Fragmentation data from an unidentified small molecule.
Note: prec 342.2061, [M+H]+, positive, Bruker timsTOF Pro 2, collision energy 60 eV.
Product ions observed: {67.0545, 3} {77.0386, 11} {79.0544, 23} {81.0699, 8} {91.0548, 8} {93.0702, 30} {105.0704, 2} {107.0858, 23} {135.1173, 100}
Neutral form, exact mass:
341.1991
What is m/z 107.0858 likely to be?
C8H11+
Which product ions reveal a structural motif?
91.0548 = benzyl/tropylium, 77.0386 = phenyl
Best-fit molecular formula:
C21H27NO3
Rings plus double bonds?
9
Notes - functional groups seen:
amide, phenol, benzene ring, morpholine
Structure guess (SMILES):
O=C(N1CCOC(c2cccc(O)c2)C1)C12CC3CC(CC(C3)C1)C2
